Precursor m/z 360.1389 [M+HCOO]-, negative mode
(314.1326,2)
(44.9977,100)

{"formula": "C17H21N3OS", "precursor_ion": "C18H22N3O3S-", "smiles": "CC1(C)CCC(NC(=O)NCc2nccs2)c2ccccc21", "instrument": "Orbitrap ID-X", "collision_energy": "20% (normalized)"}
